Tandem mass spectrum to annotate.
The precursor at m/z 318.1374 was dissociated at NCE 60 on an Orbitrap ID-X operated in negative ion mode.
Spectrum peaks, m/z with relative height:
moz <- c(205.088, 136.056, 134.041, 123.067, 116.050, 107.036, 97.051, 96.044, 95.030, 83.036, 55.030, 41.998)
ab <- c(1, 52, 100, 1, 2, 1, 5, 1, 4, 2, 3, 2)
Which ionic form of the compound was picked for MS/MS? [M-H]-. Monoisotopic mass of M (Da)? 319.1445. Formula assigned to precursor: C15H17FN5O2-. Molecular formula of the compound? C15H18FN5O2. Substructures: carboxylic acid; tertiary amine; aniline nitrogen; benzene ring; piperazine; aryl fluoride. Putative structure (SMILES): C1CN(c2nncn2C)CCN1C(C(=O)O)c1ccc(F)cc1.
